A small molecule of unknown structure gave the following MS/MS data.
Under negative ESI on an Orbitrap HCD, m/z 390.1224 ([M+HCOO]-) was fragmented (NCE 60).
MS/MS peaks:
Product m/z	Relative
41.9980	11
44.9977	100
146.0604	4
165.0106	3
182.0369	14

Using [M+HCOO]-, the arithmetic 390.1224 - 44.9982 gives 345.1242 Da for M.
formula_candidates=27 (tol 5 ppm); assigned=C18H20ClN3O2; error=-0.6 ppm; rdbe=10
Fragments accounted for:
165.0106 C9H6ClO-, loss of C10H15N3O3
146.0604 C9H8NO-, loss of C10H13ClN2O3
41.9980 CNO-, loss of C18H21ClN2O3; cyanate
Fragment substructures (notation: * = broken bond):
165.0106 *C(=O)CCc1cccc(Cl)c1
146.0604 *NC(=O)CCc1cccc(*)c1
All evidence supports C18H20ClN3O2 with the connectivity Cn1nc2c(cc1=O)CC(NC(=O)CCc1cccc(Cl)c1)CC2.
